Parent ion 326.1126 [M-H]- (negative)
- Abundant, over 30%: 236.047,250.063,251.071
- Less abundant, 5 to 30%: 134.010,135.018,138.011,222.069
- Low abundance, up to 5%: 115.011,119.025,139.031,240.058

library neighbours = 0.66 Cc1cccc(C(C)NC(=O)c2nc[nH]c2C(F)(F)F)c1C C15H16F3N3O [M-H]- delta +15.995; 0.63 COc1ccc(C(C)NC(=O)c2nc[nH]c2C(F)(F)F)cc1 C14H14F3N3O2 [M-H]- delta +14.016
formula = C15H16F3N3O2
groups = amide; methoxy; benzene ring; imidazole; trifluoromethyl
smiles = COc1ccc(C)cc1C(C)NC(=O)c1nc[nH]c1C(F)(F)F
instrument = Bruker timsTOF Pro 2
collision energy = 40 eV
ccs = 176.3
